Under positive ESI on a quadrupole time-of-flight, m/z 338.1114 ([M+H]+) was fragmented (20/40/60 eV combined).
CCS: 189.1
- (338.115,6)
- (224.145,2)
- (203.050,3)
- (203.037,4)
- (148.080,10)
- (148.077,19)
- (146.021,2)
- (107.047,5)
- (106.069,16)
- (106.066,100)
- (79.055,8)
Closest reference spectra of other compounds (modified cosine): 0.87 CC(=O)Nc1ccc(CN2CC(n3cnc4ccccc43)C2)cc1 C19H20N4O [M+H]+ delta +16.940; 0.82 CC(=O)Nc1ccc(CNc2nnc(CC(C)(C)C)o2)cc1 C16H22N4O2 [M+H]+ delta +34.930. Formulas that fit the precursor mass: C16H14F3N3O2 (+0.9 ppm), C16H17F2N3OS (-5.7 ppm), C9H19F3N3O5P (+8.0 ppm), C12H10F3N9 (+8.9 ppm); 73 CHNOPSFCl formulas within 10 ppm. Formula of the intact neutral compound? C16H14F3N3O2. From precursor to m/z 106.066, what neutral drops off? C9H7F3N2O2. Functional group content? amide; benzene ring; pyridine; trifluoromethyl. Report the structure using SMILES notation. O=C(C)Nc1ccc(CNC(=O)c2ccc(C(F)(F)F)cn2)cc1.
